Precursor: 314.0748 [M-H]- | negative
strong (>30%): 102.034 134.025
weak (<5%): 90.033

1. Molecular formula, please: C16H11F2N3O2
2. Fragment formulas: 134.025 C7H4NO2-, 102.034 C7H4N-
3. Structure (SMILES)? O=C(Nc1ccc(OC(F)F)cc1)c1cnc2ccccc2n1
4. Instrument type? Bruker timsTOF Pro 2
5. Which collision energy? 60 eV
6. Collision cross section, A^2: 172.9
